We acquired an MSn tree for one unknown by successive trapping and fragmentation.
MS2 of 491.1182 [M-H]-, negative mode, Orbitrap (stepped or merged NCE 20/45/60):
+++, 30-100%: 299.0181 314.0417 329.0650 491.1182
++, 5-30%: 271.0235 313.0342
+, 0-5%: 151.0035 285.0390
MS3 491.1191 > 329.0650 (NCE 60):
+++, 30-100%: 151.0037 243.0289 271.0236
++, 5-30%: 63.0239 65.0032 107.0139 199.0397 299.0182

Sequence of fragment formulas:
C23H23O12- -(C6H10O5)-> C17H13O7-
Best-fit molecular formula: C23H24O12
Into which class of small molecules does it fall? Phenylpropanoids and polyketides > Flavonoids > Flavonoid glycosides
Top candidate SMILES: OC1C(CO)OC(Oc2cc(O)cc3oc(-c4cc(OC)c(O)c(OC)c4)cc(=O)c23)C(O)C1O
Library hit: Tricin 5-glucoside
Biological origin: Oryza sativa, Vellozia lilacina, Vellozia glabra, Vellozia epidendroides and others
